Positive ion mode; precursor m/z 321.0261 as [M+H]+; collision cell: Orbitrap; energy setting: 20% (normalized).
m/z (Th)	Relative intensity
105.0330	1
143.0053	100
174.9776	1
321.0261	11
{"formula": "C15H10ClFN2OS", "fragments": "143.0053 C7H5ClF+", "smiles": "Fc1cccc(Cl)c1CSc1nnc(-c2ccccc2)o1"}
